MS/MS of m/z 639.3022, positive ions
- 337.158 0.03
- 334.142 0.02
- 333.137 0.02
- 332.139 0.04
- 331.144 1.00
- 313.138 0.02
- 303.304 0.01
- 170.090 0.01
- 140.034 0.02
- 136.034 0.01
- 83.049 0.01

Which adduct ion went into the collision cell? [2M+Na]+. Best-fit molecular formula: C16H24N2O2S. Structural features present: amide, thioether, benzene ring. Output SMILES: c1(NC(=O)CNC(=O)CC)ccc(SC(C)CC)cc1C. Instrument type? Bruker timsTOF Pro 2. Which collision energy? 60 eV. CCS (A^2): 258.7.
